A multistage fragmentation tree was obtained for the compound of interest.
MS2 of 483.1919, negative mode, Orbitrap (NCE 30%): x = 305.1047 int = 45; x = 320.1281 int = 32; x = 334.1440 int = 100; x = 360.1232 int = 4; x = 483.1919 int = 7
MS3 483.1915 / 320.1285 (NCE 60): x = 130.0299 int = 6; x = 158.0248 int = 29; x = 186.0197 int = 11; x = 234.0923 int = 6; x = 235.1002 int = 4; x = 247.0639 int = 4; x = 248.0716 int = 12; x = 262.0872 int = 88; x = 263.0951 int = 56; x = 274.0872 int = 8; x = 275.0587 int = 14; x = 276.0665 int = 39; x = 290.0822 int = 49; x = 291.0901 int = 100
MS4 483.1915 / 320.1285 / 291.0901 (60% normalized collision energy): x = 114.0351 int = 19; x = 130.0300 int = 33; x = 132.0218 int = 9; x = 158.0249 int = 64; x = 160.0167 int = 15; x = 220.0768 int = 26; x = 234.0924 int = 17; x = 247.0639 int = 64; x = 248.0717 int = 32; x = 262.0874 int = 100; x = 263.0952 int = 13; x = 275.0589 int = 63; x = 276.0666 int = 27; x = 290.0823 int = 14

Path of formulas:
C29H27N2O5-, minus C9H9NO2 gives C20H18NO3-, minus C2H5 gives C18H13NO3-
{"adduct": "[M-H]-", "formula": "C29H28N2O5", "smiles": "CCOc1ccc2c(c1)c(=O)c(C(=O)c1ccc(CC)cc1)cn2CC(=O)Nc1ccccc1OC"}
